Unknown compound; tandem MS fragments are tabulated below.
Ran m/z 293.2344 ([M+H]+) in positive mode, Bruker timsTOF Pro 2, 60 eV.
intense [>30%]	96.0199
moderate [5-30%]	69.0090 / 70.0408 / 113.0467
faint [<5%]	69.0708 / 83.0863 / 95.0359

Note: [M+H]+ assumed; M = 293.2344 - 1.0073 = 292.2271 Da.
7 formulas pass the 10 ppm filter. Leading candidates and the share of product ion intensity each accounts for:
C13H29FN4O2 -1.1 ppm, 90%
C16H28N4O +2.8 ppm, 100%
C14H33N2O2P -2.9 ppm, 95%
C15H33ClN2O -3.5 ppm, 83%
C9H25FN10 +8.1 ppm, 8%
The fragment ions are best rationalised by C16H28N4O (delta +2.8 ppm, RDBE 5).
Consistent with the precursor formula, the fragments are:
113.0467 C3H5N4O+, loss of C13H24
96.0199 C3H2N3O+, loss of C13H27N
70.0408 C2H4N3+, loss of C14H25NO
Product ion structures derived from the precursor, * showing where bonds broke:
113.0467 *NC(=O)c1ncn(*)n1
96.0199 *C(=O)c1ncn(*)n1
70.0408 *c1ncn(*)n1
ID: CC1(CNC(=O)c2ncn(C(C)(C)C)n2)CCCCCC1  FORMULA: C16H28N4O
